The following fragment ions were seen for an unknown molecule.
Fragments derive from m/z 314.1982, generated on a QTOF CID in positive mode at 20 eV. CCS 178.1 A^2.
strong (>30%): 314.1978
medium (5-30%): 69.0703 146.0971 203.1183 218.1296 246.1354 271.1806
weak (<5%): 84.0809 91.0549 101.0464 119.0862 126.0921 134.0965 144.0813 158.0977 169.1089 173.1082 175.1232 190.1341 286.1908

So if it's [M+H]+, the molecule itself is 314.1982 - 1.0073 = 313.1909 Da.
17 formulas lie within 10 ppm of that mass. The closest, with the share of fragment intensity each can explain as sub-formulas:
C9H25ClFN9 +1.2 ppm, 59%
C17H23N5O +2.1 ppm, 100%
C12H23F4N5 +6.3 ppm, 68%
C16H27NO5 +6.4 ppm, 49%
C10H28N5O4P +9.7 ppm, 56%
The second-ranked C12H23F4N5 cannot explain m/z 126.0921, whereas C17H23N5O assigns it as C7H12NO+.
Fragment-based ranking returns C17H23N5O; error = +2.1 ppm, RDBE = 9.
Reading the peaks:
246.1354 C12H16N5O+, loss of C5H8
126.0921 C7H12NO+, loss of C10H12N4
91.0549 C7H7+, loss of C10H17N5O; benzyl/tropylium
69.0703 C5H9+, loss of C12H15N5O
Portions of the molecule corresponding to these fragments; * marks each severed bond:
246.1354 *NC(=O)Cn1nnnc1CCCc1ccccc1
126.0921 *CC(=O)NC(C)C1CC1
91.0549 *Cc1ccccc1
69.0703 *C(C)C1CC1
This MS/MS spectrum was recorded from CC(NC(=O)Cn1nnnc1CCCc1ccccc1)C1CC1, which has the formula C17H23N5O.
